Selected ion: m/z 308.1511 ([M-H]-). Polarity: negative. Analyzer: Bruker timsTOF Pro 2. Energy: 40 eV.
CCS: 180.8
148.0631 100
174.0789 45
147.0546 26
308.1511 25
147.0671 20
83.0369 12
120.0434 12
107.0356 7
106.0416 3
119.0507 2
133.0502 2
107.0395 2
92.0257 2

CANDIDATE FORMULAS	C17H27NS2 (-0.4 ppm), C17H19N5O (-1.9 ppm), C14H25F2NO2S (+3.1 ppm), C15H24N3O2P (-7.2 ppm), C9H20FN7O4 (+7.4 ppm); 19 CHNOPSFCl formulas within 10 ppm
FORMULA	C17H19N5O
SMILES	n12ncnc1nc(C)cc2NC1CCOC(c2ccccc2)C1
